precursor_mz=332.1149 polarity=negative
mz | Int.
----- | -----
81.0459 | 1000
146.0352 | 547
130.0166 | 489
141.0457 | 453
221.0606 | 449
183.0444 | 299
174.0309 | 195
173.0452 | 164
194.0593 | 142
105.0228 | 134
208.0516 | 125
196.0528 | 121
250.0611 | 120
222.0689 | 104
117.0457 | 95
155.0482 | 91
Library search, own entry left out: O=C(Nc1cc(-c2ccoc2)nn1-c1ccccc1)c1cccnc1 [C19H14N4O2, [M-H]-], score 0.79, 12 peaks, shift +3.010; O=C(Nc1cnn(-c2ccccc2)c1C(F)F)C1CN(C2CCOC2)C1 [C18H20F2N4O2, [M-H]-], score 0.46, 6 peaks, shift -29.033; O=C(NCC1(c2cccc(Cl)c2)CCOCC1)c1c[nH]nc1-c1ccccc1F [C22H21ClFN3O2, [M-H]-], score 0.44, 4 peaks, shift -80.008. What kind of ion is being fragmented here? [M-H]-. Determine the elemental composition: C18H15N5O2. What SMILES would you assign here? Cn1nccc1C(=O)Nc1cc(-c2ccoc2)nn1-c1ccccc1. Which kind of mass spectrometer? Bruker timsTOF Pro 2. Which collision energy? 60 eV. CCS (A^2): 182.0.
